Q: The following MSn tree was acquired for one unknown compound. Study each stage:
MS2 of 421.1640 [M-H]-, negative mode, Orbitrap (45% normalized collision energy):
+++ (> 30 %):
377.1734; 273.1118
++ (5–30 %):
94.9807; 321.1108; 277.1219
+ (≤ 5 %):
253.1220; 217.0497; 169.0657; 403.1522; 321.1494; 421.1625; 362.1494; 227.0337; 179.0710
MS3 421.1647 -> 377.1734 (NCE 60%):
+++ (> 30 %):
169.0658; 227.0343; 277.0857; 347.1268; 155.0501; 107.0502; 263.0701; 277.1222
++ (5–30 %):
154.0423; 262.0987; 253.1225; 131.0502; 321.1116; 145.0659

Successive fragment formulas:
C25H25O6- -(CO2)-> C24H25O4-
Suggest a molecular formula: C25H26O6
Classification: 1-benzopyrans
Pathway/superclass/class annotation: Shikimates and Phenylpropanoids; Coumarins; Pyranocoumarins
In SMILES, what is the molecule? CC1Oc2c(c(O)c3c(c2C(CC(=O)O)c2ccccc2)OC(C)(C)C=C3)C(=O)C1C
Name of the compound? 3-[(7S,8S)-5-hydroxy-2,2,7,8-tetramethyl-6-oxo-7,8-dihydropyrano[3,2-g]chromen-10-yl]-3-phenylpropanoic acid
List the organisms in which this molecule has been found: Calophyllum polyanthum, Calophyllum membranaceum, Calophyllum chapelieri, Calophyllum calaba and 1 more
